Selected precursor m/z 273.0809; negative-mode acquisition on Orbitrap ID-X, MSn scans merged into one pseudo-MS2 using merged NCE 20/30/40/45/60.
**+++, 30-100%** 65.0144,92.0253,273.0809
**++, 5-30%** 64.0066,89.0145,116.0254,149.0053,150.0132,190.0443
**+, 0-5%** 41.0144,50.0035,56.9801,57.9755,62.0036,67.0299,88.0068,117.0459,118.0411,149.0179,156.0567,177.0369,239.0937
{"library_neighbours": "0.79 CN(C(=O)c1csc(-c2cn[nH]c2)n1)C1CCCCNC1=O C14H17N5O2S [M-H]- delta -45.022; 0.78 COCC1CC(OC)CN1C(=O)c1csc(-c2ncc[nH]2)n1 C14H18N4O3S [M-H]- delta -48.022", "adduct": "[M-H]-", "candidate_formulas": "C13H14N4OS (-2.4 ppm), C12H18O5S (+2.5 ppm), C7H13F3N4O4 (-2.6 ppm), C13H20ClO2P (-2.8 ppm), C8H17F2N2O4P (-4.5 ppm); 15 CHNOPSFCl formulas within 5 ppm", "formula": "C13H14N4OS", "smiles": "C=CCN(C(=O)c1csc(-c2cnc[nH]2)n1)C1CC1"}
